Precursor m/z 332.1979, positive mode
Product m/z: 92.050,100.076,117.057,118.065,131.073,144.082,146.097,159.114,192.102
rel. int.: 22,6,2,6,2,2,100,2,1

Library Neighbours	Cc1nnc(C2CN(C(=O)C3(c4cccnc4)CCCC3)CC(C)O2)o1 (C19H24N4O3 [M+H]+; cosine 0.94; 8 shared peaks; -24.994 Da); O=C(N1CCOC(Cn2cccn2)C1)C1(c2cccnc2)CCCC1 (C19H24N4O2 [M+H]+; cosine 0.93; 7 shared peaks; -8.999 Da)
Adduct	[M+H]+
Neutral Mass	331.1896
Candidate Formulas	C10H27ClFN7O2 (+2.2 ppm), C18H25N3O3 (+3.1 ppm), C18H25F4N (-5.1 ppm), C11H22FN9O2 (+7.8 ppm), C15H26F5NO (-8.6 ppm); 24 CHNOPSFCl formulas within 10 ppm
Formula	C18H25N3O3
Smiles	CC(=O)NCC1CN(C(=O)C2(c3cccnc3)CCCC2)CCO1
Instrument	Bruker timsTOF Pro 2
Collision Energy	40 eV
Ccs	172.8
